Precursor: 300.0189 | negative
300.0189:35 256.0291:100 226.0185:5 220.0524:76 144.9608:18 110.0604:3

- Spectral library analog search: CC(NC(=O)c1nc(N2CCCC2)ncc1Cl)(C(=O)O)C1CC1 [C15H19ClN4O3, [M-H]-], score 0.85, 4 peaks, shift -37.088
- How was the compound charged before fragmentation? [M-H]-
- What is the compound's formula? C13H13Cl2NO3
- Compound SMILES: O=C(O)c1cc(Cl)c(Cl)cc1C(=O)N1CCCCC1
- Molecule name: 4,5-dichloro-2-(piperidin-1-ylcarbonyl)benzoic acid
- MS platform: Orbitrap ID-X
- Energy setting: NCE 20/30/60 merged
